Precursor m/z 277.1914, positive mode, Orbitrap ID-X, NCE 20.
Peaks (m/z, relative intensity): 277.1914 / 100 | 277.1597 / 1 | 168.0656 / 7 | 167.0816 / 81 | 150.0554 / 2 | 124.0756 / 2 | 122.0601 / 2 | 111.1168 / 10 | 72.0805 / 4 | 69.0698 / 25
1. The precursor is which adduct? [M+H]+
2. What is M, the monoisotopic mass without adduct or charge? 276.1838
3. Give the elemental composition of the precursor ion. C16H25N2O2+
4. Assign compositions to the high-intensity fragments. 167.0816 C8H11N2O2+; 111.1168 C8H15+; 72.0805 C4H10N+; 69.0698 C5H9+
5. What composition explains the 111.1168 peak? C8H15+
6. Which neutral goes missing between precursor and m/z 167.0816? C8H14
7. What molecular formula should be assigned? C16H24N2O2
8. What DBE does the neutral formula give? 6
9. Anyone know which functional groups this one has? amide
10. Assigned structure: CC1CCCCC1CNC(=O)c1noc2c1CCCC2
